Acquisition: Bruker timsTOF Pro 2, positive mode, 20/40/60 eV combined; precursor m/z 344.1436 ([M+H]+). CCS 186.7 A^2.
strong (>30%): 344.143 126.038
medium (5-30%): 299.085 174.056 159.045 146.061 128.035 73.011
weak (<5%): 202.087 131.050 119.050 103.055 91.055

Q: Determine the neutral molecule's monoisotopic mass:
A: 343.1354
Q: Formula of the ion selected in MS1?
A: C18H22N3O2S+
Q: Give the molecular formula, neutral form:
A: C18H21N3O2S
Q: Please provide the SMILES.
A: Cc1csc(C(C)NC(=O)c2oc3ccccc3c2CN(C)C)n1
